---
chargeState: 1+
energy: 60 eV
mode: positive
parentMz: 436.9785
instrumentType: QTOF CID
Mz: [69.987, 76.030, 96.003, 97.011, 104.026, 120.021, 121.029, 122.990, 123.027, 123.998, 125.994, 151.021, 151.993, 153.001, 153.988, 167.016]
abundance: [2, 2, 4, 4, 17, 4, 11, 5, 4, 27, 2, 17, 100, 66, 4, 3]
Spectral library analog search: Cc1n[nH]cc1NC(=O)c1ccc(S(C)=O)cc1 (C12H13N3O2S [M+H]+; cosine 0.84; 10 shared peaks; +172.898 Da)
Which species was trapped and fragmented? [M+H]+
Which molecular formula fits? C15H12BrF3N2O3S
What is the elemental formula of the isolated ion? C15H13BrF3N2O3S+
Give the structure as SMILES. CS(=O)c1ccc(C(=O)Nc2cc(Br)cnc2OCC(F)(F)F)cc1
